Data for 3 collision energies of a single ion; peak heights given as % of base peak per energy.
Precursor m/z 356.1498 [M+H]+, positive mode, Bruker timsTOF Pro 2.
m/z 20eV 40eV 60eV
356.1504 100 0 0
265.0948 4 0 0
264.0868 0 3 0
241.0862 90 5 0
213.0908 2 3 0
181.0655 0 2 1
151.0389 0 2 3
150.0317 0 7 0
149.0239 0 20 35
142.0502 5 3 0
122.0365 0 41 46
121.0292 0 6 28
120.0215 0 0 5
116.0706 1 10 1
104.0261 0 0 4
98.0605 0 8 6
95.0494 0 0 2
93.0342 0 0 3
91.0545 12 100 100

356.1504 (C20H22NO5+) dominates at low energy and 91.0545 (C7H7+) at high energy.
What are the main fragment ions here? 241.0862 C15H13O3+, 149.0239 C8H5O3+, 122.0365 C7H6O2+, 121.0292 C7H5O2+, 91.0545 C7H7+. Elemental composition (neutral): C20H21NO5. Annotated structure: COc1cc(C(=O)N2CCC(C(=O)O)C2)ccc1OCc1ccccc1.
